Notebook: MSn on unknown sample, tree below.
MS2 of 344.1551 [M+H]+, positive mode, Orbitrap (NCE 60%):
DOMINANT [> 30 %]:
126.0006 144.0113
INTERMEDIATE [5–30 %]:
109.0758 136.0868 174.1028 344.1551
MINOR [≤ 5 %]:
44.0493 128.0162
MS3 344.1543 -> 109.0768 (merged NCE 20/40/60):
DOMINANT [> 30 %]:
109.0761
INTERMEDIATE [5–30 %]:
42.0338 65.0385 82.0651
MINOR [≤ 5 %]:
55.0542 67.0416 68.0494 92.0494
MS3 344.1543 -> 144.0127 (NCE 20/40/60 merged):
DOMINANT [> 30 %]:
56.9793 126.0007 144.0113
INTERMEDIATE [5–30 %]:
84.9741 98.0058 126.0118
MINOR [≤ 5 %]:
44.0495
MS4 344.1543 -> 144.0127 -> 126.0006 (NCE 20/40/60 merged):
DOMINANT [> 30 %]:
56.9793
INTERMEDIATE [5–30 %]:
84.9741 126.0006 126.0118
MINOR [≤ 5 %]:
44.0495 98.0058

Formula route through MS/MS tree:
C17H22N5OS+ -(C11H13N3OS)-> C6H9N2+
1. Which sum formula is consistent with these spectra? C17H21N5OS
2. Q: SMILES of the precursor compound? Cc1nc(C(=O)N2CC3CN(c4ncnc(C)c4C)CC3C2)cs1
3. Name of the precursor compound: 4,5-dimethyl-6-[5-(2-methyl-1,3-thiazole-4-carbonyl)-octahydropyrrolo[3,4-c]pyrrol-2-yl]pyrimidine
